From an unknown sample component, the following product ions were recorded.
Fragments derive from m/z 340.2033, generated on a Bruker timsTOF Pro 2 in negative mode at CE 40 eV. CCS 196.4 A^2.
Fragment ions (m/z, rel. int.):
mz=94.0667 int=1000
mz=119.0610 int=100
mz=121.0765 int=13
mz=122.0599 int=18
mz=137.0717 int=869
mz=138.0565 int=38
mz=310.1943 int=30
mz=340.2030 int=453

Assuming [M-H]-, what neutral mass results? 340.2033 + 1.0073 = 341.2106 Da.
Taking C20H27N3O2 from the 28 candidates at 10 ppm (+0.7 ppm error, RDBE 9).
What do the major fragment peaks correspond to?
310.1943 C19H24N3O-, loss of formaldehyde (CH2O)
138.0565 C7H8NO2-, loss of C13H18N2
137.0717 C7H9N2O-, loss of C13H17NO
119.0610 C7H7N2-, loss of C13H19NO2
94.0667 C6H8N-, loss of C14H18N2O2
Product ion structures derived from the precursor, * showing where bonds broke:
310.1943 *C1CCN(Cc2ccccc2)CC1NC(=O)c1[nH]c(C)cc1C
137.0717 *NC(=O)c1[nH]c(C)cc1C
94.0667 *c1[nH]c(C)cc1C
The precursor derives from N-[1-benzyl-4-(hydroxymethyl)piperidin-3-yl]-3,5-dimethyl-1H-pyrrole-2-carboxamide (C20H27N3O2), SMILES C1C(NC(=O)c2[nH]c(C)cc2C)C(CO)CCN1Cc1ccccc1.
